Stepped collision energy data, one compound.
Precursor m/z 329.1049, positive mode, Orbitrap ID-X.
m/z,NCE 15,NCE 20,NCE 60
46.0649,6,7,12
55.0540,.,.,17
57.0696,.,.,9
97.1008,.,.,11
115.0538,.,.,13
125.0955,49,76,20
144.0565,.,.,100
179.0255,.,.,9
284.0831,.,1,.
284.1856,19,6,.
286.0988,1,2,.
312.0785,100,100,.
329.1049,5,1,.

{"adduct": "[M+H]+", "fragments": "312.0785 C18H15ClNO2+, 115.0538 C9H7+", "formula": "C18H17ClN2O2", "smiles": "Cc1ccc(NC(=O)C2CC2c2ccc(Cl)cc2)cc1C(N)=O"}
